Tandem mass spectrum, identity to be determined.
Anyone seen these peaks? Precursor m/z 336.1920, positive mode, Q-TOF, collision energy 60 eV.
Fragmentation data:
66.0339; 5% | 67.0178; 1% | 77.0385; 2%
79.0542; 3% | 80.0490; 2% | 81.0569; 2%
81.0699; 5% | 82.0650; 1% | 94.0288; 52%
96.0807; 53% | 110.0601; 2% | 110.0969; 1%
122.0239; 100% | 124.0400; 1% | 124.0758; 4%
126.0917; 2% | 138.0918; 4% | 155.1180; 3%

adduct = [M+H]+
formula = C17H25N3O4
groups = amide; alcohol; pyridine; piperidine
smiles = CNC(=O)CC1(O)CCCN(C(=O)c2cccnc2OC(C)C)C1
